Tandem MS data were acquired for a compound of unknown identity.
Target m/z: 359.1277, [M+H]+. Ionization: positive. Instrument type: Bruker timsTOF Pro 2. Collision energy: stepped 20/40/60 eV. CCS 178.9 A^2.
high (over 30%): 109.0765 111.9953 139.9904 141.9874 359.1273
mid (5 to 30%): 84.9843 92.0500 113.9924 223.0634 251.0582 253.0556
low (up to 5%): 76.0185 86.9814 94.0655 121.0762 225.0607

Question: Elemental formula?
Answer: C18H19ClN4O2
Question: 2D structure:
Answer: Cc1ccc(NC(=O)C2CCCN(C(=O)c3ccncc3Cl)C2)nc1
